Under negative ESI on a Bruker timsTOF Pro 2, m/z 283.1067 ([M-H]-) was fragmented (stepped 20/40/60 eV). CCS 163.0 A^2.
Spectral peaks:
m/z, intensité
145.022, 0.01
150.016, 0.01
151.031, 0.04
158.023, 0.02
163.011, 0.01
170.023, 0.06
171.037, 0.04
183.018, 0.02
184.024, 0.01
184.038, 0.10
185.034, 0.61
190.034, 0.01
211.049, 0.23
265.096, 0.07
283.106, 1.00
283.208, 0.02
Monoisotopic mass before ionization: 284.1136
Composition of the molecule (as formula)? C14H15F3N2O
Identify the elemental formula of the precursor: C14H14F3N2O-
Main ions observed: 265.096 C14H12F3N2-; 211.049 C10H6F3N2-; 185.034 C8H4F3N2-; 184.038 C9H5F3N-; 170.023 C8H3F3N-
What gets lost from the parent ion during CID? H2O (water) to 265.096
Proposed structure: N#Cc1ccc(NC2CCC(O)CC2)cc1C(F)(F)F
